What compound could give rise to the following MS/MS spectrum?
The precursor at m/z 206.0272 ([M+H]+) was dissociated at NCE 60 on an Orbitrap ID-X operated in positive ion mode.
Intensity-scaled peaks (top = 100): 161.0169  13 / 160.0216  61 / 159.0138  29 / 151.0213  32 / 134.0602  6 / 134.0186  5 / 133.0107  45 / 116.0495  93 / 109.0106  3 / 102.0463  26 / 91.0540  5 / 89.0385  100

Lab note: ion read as [M+H]+, so M = 206.0272 - 1.0073 = 205.0199 Da.
Only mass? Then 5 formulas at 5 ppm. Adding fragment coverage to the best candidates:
C8HF2N5 -0.4 ppm, 0%
C4H6F3NO5 +0.6 ppm, 32%
C10H7NO2S +0.8 ppm, 97%
C7H8FNO3S -4.7 ppm, 26%
Chosen: C10H7NO2S. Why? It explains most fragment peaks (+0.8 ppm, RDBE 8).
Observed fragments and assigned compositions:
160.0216 C9H6NS+, loss of formic acid (or H2O + CO) (CH2O2)
159.0138 C9H5NS+, loss of CH3O2
Portions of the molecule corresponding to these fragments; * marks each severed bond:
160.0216 *c1nc(-c2ccccc2)cs1
159.0138 *c1nc(-c2ccccc2)cs1
Confirmed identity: 4-PHENYLTHIAZOLE-2-CARBOXYLIC ACID, C10H7NO2S, O=C(O)c1nc(-c2ccccc2)cs1
